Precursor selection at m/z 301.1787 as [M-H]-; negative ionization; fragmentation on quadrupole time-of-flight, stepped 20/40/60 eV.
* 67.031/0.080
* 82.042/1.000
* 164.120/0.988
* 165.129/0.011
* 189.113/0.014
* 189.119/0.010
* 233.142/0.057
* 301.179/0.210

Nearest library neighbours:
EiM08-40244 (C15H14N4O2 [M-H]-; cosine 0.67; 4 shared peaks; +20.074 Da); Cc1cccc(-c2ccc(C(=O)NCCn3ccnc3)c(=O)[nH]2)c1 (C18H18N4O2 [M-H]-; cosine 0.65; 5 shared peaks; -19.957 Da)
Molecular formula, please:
C15H22N6O
2D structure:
O=C(NCCn1ccnc1)Nc1ccnn1C1CCCCC1
